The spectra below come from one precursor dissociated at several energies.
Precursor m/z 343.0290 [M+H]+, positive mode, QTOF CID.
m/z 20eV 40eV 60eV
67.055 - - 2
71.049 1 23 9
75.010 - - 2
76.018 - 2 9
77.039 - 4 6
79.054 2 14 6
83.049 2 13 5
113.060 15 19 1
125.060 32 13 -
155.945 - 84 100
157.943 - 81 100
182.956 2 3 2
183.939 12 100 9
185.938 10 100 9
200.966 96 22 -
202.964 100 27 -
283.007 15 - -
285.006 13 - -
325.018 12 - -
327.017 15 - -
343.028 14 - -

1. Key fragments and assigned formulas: 325.018 C13H14BrN2O3+; 283.007 C11H12BrN2O2+; 200.966 C6H6BrN2O+; 183.939 C6H3BrNO+; 155.945 C5H3BrN+; 125.060 C7H9O2+; 113.060 C6H9O2+; 83.049 C5H7O+
2. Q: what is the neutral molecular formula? C13H15BrN2O4
3. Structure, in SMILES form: O=C(O)CC1(NC(=O)c2ccc(Br)cn2)CCOCC1
4. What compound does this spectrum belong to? 2-[4-(5-bromopyridine-2-amido)oxan-4-yl]acetic acid
